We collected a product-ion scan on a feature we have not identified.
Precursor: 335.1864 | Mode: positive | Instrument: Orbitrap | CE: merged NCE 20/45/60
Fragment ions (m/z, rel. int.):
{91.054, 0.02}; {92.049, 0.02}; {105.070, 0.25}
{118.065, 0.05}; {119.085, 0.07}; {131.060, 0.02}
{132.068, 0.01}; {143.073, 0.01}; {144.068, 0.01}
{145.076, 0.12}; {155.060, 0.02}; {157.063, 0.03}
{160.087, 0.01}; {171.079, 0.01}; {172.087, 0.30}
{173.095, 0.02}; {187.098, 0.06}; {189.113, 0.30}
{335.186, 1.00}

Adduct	[M+H]+
Formula	C20H22N4O
Smiles	Cc1ccccc1CCC(=O)NCc1cncc(-c2ccnn2C)c1
